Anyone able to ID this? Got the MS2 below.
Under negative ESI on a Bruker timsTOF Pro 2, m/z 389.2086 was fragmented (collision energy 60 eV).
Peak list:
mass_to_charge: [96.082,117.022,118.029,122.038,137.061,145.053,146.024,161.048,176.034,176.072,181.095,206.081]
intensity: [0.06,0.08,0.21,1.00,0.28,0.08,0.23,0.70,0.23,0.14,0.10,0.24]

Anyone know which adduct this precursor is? [M-H]-
Neutral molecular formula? C21H30N2O5
What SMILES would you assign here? COc1cc(OC)cc(C(=O)NC(C(=O)NC2CC3OCCCC23)C(C)C)c1
